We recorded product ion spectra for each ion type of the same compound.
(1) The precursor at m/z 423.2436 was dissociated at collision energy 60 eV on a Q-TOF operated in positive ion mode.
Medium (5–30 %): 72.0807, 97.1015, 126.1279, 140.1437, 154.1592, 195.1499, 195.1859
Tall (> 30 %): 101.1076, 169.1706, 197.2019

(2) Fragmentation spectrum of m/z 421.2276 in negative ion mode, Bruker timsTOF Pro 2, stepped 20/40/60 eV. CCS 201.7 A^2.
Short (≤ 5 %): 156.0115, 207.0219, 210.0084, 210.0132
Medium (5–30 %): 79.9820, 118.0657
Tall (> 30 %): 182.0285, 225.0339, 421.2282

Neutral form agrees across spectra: 422.2363 from 423.2436 as [M+H]+; 422.2349 from 421.2276 as [M-H]-.
Molecular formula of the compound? C21H34N4O3S
Peak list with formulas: from the [M-H]- precursor, 225.0339 C9H9N2O3S-; 182.0285 C8H8NO2S-; 118.0657 C8H8N-; 79.9820 H2NO2S-
Best-matching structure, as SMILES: CC(NC(=O)N1CCCN(CC2CCCCC2)CC1)c1cccc(S(N)(=O)=O)c1
Identity: 4-(cyclohexylmethyl)-N-[1-(3-sulfamoylphenyl)ethyl]-1,4-diazepane-1-carboxamide
